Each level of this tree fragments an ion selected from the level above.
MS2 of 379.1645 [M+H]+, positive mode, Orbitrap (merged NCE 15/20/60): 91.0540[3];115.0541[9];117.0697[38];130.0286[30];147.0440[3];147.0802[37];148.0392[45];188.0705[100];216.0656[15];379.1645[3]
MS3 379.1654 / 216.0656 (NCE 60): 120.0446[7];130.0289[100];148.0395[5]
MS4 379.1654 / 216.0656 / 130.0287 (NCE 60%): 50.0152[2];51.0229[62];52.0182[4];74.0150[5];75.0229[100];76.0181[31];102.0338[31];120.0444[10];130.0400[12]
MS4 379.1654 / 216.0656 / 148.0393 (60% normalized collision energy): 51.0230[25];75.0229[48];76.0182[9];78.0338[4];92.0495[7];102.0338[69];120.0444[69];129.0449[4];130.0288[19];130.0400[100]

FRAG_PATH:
C22H23N2O4+, minus C10H13NO gives C12H10NO3+, minus C4H6O2 gives C8H4NO+
C22H23N2O4+, minus C10H13NO gives C12H10NO3+, minus C4H4O gives C8H6NO2+
What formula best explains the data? C22H22N2O4
Q: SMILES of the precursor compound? CC(C)(C(=O)NCc1cccc2c1CCOC2)N1C(=O)c2ccccc2C1=O
